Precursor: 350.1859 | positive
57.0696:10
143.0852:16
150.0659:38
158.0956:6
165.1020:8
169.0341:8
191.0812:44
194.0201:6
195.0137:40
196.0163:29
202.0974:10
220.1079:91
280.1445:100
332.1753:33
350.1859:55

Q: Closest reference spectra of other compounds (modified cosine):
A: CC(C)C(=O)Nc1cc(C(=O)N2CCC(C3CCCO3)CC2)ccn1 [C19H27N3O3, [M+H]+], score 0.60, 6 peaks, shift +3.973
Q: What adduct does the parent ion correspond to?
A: [M+H-H2O]+
Q: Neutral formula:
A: C21H25N3O3
Q: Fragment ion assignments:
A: 280.1445 C17H18N3O+; 220.1079 C11H14N3O2+; 191.0812 C10H11N2O2+
Q: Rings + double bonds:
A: 11
Q: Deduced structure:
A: c1c(C(=O)N2CCC(O)(c3ccccc3)CC2)ccnc1NC(=O)C(C)C
Q: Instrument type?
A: Orbitrap ID-X
Q: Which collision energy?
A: 30% (normalized)
